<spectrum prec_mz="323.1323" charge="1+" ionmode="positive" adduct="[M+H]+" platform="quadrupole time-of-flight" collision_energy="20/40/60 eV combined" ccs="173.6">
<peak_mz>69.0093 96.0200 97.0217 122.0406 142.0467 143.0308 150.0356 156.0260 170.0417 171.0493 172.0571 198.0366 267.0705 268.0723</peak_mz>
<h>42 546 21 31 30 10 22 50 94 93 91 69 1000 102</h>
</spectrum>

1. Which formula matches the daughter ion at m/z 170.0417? C8H6F2NO+
2. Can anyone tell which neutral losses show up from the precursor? C4H8 (butene) to 267.0705
3. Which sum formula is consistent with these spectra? C15H16F2N4O2
4. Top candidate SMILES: n1(C(C)(C)C)cnc(C(=O)N2CCOc3c2ccc(F)c3F)n1
